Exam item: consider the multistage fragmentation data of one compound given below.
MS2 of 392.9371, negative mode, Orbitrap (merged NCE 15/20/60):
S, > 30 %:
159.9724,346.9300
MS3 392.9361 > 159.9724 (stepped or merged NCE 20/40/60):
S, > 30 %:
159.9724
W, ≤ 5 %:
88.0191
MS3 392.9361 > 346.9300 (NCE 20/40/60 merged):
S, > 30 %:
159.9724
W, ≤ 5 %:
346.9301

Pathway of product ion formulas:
C14H9Cl4N2O3- -(C8H5Cl2NO3)-> C6H4Cl2N-
C14H9Cl4N2O3- -(CH2O2)-> C13H7Cl4N2O-
1. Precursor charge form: [M+HCOO]-
2. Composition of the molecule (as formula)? C13H8Cl4N2O
3. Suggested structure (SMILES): c1(Cl)cc(Cl)cc(NC(=O)Nc2cc(Cl)cc(Cl)c2)c1
4. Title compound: 1,3-bis(3,5-dichlorophenyl)urea
